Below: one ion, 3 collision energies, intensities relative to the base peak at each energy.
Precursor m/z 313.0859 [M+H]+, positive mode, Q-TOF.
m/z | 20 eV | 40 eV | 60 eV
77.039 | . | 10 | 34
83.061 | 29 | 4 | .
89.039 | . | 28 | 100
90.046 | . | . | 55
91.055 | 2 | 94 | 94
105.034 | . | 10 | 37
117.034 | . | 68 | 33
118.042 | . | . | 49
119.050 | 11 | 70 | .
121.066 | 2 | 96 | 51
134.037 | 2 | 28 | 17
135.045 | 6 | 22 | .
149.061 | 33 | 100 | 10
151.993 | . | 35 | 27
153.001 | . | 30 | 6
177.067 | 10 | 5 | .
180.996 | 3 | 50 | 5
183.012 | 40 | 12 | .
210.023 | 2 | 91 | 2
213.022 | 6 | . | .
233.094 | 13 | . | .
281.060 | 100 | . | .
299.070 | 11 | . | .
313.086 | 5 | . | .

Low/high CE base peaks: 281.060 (C12H13N2O4S+) / 89.039 (C7H5+).
From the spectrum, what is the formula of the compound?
C13H16N2O5S
What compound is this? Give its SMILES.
Cc1ccc(C(=O)OC)cc1S(=O)(=O)N1CC(=O)N(C)C1
